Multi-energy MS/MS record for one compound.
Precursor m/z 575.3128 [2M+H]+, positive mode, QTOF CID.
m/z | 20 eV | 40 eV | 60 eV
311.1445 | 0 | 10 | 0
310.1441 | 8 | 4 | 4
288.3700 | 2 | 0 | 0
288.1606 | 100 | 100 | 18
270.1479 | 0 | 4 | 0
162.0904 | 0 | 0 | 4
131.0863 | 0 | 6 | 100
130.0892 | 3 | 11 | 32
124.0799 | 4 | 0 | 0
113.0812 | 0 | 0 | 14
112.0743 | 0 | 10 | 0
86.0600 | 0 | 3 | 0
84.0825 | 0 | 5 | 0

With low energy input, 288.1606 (C17H22NO3+) is the prominent product ion; with high energy input, 131.0863 (C10H11+) is.
{"formula": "C17H21NO3", "smiles": "O=C(O)C1CCCN(C(=O)C2CCCc3ccccc32)C1"}
